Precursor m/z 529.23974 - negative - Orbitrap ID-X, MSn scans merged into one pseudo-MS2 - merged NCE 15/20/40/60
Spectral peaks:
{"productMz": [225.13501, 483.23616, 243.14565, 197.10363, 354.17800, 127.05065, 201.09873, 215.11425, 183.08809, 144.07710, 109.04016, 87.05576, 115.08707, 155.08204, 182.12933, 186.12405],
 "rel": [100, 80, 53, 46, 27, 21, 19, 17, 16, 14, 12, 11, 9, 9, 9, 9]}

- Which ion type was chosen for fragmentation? [M+HCOO]-
- Best-fit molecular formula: C24H32N6O5
- What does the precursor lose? CH2O2 (formic acid from the adduct) to 483.23616
- Can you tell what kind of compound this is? Organic acids and derivatives / Carboxylic acids and derivatives
- Identify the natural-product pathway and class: Amino acids and Peptides / Oligopeptides / Cyclic peptides
- Substructure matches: lactam; benzene ring; indole
- What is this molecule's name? Segetalin b
- Structure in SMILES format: CC1NC(=O)C(Cc2c[nH]c3ccccc23)NC(=O)C(C)NC(=O)C(C(C)C)NC(=O)CNC1=O
- Genus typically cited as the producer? Gypsophila
